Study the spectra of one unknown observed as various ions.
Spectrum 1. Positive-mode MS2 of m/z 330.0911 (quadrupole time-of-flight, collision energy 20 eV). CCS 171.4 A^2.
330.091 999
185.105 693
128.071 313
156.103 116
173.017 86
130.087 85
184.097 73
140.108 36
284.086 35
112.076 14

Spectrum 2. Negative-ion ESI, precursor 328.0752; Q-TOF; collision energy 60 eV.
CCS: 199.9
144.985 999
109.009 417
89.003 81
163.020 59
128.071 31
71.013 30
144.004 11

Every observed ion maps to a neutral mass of 329.0838 from 330.0911 as [M+H]+, 329.0825 from 328.0752 as [M-H]-.
Q: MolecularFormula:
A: C15H17ClFNO4
Q: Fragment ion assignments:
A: from the [M-H]- precursor, 163.020 C9H4FO2-; 128.071 C6H10NO2-; 109.009 C6H2FO-; 89.003 C6HO-; 71.013 C3H3O2-
Q: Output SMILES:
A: O=C(O)C1CCN(C(=O)C(C)Oc2ccc(F)cc2Cl)CC1
Q: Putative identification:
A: 1-[2-(2-chloro-4-fluorophenoxy)propanoyl]piperidine-4-carboxylic acid
